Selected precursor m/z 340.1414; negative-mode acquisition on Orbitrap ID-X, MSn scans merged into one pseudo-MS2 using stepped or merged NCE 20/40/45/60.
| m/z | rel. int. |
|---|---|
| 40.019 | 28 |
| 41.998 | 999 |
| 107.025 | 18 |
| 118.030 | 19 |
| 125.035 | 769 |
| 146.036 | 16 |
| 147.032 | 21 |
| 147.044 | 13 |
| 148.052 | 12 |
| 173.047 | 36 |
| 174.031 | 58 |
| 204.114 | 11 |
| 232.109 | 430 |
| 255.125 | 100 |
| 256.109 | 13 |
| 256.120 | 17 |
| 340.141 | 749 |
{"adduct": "[M-H]-", "neutral_mass": "341.1488", "candidate_formulas": "C9H20F5N5O3 (+0.1 ppm), C17H19N5O3 (-0.3 ppm), C17H27NO2S2 (+1.0 ppm), C11H20N9O2P (+2.7 ppm), C12H22F3N5OS (-3.0 ppm); 21 CHNOPSFCl formulas within 5 ppm", "formula": "C17H19N5O3", "precursor_ion": "C17H18N5O3-", "fragments": "232.109 C12H14N3O2-, 174.031 C8H4N3O2-, 41.998 CNO-", "smiles": "Cc1cc(=O)nc(-n2nc(-c3ccco3)cc2NC(=O)C(C)(C)C)[nH]1", "name": "N-(3-(furan-2-yl)-1-(4-methyl-6-oxo-1,6-dihydropyrimidin-2-yl)-1H-pyrazol-5-yl)pivalamide"}
